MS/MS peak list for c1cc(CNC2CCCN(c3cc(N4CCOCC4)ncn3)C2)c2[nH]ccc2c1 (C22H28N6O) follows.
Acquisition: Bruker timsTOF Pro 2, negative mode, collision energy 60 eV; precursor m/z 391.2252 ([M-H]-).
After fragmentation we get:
129.058 100 C9H7N-
116.050 41 C8H6N-
145.077 37 C9H9N2-
193.110 32 C9H13N4O-
124.051 19
149.083 18 C7H9N4-
110.036 16
141.046 16 C9H5N2-
179.093 13 C8H11N4O-
163.098 8 C8H11N4-
135.067 8 C6H7N4-
